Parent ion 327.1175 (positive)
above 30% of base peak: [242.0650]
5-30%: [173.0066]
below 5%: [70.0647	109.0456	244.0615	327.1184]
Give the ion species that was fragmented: [M+H]+
Give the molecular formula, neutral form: C15H19FN2O3S
Major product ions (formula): 242.0650 C11H13FNO2S+; 173.0066 C7H6FO2S+
Substructures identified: amide; sulfonamide; benzene ring; pyrrolidine; aryl fluoride
What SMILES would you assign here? Cc1cc(F)cc(S(=O)(=O)N2CCCC2C(=O)NC2CC2)c1
Which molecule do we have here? N-cyclopropyl-1-(3-fluoro-5-methylbenzenesulfonyl)pyrrolidine-2-carboxamide
MS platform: Bruker timsTOF Pro 2
Energy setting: 20 eV
CCS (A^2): 172.9
